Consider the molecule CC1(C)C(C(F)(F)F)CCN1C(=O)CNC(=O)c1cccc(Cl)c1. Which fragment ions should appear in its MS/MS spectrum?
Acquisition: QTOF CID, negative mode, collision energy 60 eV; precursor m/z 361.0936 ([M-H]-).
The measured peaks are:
{"peaks": [[66.034, 5], [106.066, 19], [111.002, 3], [114.035, 6], [126.071, 15], [130.030, 24], [150.011, 100], [166.005, 2], [166.008, 2]]}
